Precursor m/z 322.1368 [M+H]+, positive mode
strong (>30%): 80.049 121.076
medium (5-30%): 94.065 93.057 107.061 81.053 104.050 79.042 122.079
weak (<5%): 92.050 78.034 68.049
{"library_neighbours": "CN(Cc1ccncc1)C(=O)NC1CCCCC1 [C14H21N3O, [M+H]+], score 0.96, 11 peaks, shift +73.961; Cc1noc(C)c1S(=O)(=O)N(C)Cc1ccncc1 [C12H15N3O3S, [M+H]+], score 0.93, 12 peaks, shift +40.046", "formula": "C16H17F2N3O2", "precursor_ion": "C16H18F2N3O2+", "smiles": "CN(Cc1ccncc1)C(=O)NCCOc1ccc(F)c(F)c1", "instrument": "Bruker timsTOF Pro 2", "collision_energy": "60 eV", "ccs": "166.2"}
